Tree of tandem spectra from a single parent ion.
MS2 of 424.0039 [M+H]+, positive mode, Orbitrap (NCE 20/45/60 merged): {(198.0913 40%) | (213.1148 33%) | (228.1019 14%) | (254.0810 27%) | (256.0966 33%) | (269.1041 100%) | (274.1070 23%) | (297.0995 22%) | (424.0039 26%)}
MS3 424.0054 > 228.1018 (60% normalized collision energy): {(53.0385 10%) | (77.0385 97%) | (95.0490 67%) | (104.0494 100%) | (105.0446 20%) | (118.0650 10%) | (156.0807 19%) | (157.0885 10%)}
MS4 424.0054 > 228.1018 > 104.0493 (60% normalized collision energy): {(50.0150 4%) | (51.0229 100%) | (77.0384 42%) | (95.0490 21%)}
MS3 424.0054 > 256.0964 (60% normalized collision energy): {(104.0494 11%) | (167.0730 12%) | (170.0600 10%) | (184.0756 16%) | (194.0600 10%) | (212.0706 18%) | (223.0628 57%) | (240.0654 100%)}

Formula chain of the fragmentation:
C17H15INO4+ -(C2HIO)-> C15H14NO3+
Formula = C17H14INO4
Smiles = CC(C)c1cc2oc(=O)c(I)c(O)c2c(=O)n1-c1ccccc1
